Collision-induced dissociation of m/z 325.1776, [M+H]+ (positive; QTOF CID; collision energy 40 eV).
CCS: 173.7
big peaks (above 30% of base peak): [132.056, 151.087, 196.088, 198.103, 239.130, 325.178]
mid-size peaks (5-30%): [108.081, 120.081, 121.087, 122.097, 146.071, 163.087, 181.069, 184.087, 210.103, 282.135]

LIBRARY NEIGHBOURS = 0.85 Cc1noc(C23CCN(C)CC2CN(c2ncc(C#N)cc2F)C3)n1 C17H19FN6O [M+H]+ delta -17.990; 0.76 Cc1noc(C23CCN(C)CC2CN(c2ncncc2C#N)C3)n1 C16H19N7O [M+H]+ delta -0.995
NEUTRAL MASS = 324.1699
FORMULA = C17H20N6O
PRECURSOR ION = C17H21N6O+
FRAGMENTS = 198.103 C12H12N3+, 196.088 C12H10N3+, 132.056 C7H6N3+
SMILES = c1ccc(C#N)c(N2CC3CN(C)CCC3(c3nc(C)no3)C2)n1
